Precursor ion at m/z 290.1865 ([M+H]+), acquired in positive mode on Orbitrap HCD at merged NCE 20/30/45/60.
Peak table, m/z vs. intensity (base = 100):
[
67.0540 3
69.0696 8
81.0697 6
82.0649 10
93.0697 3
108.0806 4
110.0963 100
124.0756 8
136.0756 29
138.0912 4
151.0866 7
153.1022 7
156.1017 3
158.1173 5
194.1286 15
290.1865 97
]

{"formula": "C16H23N3O2", "smiles": "COc1cc(CCNC(=O)C23CCCC2NCC3)ccn1", "name": "rac-(3aR,6aS)-N-[2-(2-methoxypyridin-4-yl)ethyl]-octahydrocyclopenta[b]pyrrole-3a-carboxamide"}
